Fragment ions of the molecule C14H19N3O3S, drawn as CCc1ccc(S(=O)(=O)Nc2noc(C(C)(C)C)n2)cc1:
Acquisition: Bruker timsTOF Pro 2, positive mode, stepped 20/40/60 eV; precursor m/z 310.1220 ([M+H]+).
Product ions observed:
# small peaks
235.0412
# mid-size peaks
77.0394	79.0552	103.0549	105.0706	133.0702	134.0720	147.0868	153.0374	162.1032	169.0325	226.0657
# big peaks
310.1225
